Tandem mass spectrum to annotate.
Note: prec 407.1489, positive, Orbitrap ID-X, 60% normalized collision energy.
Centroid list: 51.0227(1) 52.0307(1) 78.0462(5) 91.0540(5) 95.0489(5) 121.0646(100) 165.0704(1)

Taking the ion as [M+H]+, the neutral mass is 407.1489 - 1.0073 = 406.1416 Da.
84 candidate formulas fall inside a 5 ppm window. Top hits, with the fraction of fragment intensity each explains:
C24H22O6 0.0 ppm, 100%
C20H18F4N4O -0.1 ppm, 100%
C18H15FN10O +0.5 ppm, 100%
C25H26OS2 -2.2 ppm, 100%
Rather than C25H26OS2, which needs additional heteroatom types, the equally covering C24H22O6 is selected (0.0 ppm, RDBE 14).
Fragment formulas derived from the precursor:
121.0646 C8H9O+, loss of C16H14O5; methoxybenzyl
95.0489 C6H7O+, loss of C18H16O5
91.0540 C7H7+, loss of C17H16O6; benzyl/tropylium
78.0462 C6H6+, loss of C18H17O6
Substructure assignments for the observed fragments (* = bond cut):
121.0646 *Cc1ccc(OC)cc1
95.0489 *Oc1ccc(*)cc1
91.0540 *Cc1ccc(*)cc1
78.0462 *c1ccc(*)cc1
Best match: Palomid 529 (C24H22O6), SMILES COc1ccc(COc2cc3oc(=O)c4cc(C(C)O)ccc4c3cc2OC)cc1
What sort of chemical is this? Phenylpropanoids and polyketides > Coumarins and derivatives
